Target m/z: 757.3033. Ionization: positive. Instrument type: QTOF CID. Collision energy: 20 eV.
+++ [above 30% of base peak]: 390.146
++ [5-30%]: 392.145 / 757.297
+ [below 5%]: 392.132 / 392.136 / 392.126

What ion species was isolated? [2M+Na]+
How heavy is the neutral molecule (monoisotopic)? 367.1566
What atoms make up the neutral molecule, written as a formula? C17H25N3O4S
